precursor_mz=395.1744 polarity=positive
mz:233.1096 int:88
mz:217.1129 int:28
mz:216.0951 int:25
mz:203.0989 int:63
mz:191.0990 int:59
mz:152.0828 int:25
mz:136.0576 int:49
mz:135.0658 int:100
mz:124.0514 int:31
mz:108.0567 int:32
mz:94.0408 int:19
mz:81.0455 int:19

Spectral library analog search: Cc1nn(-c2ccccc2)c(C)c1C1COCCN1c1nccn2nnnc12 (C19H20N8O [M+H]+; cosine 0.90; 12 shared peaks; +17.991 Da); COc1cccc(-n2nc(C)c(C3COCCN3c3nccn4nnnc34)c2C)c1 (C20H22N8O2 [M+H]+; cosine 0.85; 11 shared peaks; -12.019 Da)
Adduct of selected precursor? [M+H]+
Calculate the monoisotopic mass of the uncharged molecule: 394.1666
Formulas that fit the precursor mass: C19H19FN8O (+1.4 ppm), C17H24FN6O2P (-2.8 ppm), C19H22N8S (-4.3 ppm), C21H22N4O4 (+7.7 ppm); 109 CHNOPSFCl formulas within 10 ppm
Chemical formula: C19H19FN8O
Peak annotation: 233.1096 C13H14FN2O+; 217.1129 C13H14FN2+; 216.0951 C12H11FN3+; 203.0989 C12H12FN2+; 191.0990 C11H12FN2+
Identify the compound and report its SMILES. Cc1nn(-c2ccccc2F)c(C)c1C1COCCN1c1nccn2nnnc12
Instrument: Bruker timsTOF Pro 2
Which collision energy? 40 eV
CCS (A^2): 190.3
